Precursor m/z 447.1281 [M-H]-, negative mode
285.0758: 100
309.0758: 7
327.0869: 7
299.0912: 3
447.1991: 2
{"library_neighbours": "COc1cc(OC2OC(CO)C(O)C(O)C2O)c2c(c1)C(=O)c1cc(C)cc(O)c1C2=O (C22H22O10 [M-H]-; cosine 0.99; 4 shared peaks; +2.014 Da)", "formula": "C22H24O10", "precursor_ion": "C22H23O10-", "class": "Phenylpropanoids and polyketides > Flavonoids > Flavonoid glycosides", "smiles": "COc1ccc(C2CC(=O)c3c(O)cc(OC4OC(CO)C(O)C(O)C4O)cc3O2)cc1", "name": "Isosakuranin", "reported_from": "Prunus verecunda, Prunus leveilleana, among others", "instrument": "Orbitrap ID-X", "collision_energy": "30% (normalized)"}
